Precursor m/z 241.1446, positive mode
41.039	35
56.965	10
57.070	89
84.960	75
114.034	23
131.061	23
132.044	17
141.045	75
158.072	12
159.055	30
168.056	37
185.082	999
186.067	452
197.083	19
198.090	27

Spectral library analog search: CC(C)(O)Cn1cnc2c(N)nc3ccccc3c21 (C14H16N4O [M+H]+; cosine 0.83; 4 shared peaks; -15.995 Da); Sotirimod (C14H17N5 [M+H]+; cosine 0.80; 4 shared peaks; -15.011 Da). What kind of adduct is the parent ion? [M+H]+. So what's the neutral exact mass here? 240.1375. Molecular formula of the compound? C14H16N4. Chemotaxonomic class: Organoheterocyclic compounds > Quinolines and derivatives > Imidazoquinolines. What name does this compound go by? Imiquimod. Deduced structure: CC(C)Cn1cnc2c(N)nc3ccccc3c21. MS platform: Orbitrap ID-X. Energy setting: NCE 60.
